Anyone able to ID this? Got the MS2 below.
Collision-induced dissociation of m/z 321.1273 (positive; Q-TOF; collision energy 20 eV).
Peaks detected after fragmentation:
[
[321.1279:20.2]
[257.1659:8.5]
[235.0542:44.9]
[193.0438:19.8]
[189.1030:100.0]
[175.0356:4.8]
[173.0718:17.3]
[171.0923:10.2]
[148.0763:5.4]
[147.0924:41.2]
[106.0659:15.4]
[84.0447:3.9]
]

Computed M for [M+H]+: 321.1273 - 1.0073 = 320.1200
10 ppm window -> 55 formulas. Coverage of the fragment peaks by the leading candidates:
C14H14F2N6O +1.0 ppm, 71%
C16H20N2O3S +1.7 ppm, 98%
C10H21N6O2PS +5.0 ppm, 72%
C9H17FN8O2S +6.6 ppm, 95%
Chosen: C16H20N2O3S. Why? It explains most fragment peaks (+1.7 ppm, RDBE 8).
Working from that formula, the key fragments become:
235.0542 C11H11N2O2S+, loss of C5H10O
189.1030 C11H13N2O+, loss of C5H8O2S
173.0718 C10H9N2O+, loss of C6H12O2S
147.0924 C9H11N2+, loss of C7H10O3S
106.0659 C7H8N+, loss of C9H13NO3S
Observed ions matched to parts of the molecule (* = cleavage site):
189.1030 *CC(=O)N(CCC#N)c1ccccc1
173.0718 *C(=O)N(CCC#N)c1ccccc1
147.0924 *N(CCC#N)c1ccccc1
106.0659 *CN(*)c1ccccc1
Everything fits N-(2-cyanoethyl)-2-(cyclopentanesulfonyl)-N-phenylacetamide, C16H20N2O3S, SMILES N#CCCN(C(=O)CS(=O)(=O)C1CCCC1)c1ccccc1.
